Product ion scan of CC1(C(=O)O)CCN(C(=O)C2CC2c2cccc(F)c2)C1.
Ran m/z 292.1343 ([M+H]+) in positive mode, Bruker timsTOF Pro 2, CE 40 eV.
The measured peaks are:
[84.081, 263] [C5H10N+]
[109.045, 98] [C7H6F+]
[112.076, 125] [C6H10NO+]
[115.055, 292] [C9H7+]
[130.087, 107] [C6H12NO2+]
[133.045, 149] [C9H6F+]
[135.061, 761] [C9H8F+]
[145.045, 999] [C10H6F+]
[163.056, 416] [C10H8FO+]
[173.052, 129]
Ion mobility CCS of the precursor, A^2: 166.8
